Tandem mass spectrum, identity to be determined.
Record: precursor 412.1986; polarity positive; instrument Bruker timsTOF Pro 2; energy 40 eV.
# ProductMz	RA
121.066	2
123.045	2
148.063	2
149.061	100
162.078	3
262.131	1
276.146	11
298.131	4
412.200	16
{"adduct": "[M+H]+", "formula": "C21H25N5O4", "smiles": "CN(Cc1ccc2c(c1)OCCO2)c1ncnc2c1ncn2C1CC(CO)(CO)C1"}
